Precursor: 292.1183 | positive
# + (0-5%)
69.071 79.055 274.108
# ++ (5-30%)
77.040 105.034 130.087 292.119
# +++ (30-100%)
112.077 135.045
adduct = [M+H]+
formula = C15H17NO5
fragments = 135.045 C8H7O2+; 130.087 C6H12NO2+; 112.077 C6H10NO+; 105.034 C7H5O+; 77.040 C6H5+
smiles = O=C(Cc1ccc2c(c1)OCO2)NC1CCC(C(=O)O)C1
instrument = Bruker timsTOF Pro 2
collision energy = 20/40/60 eV combined
ccs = 166.9
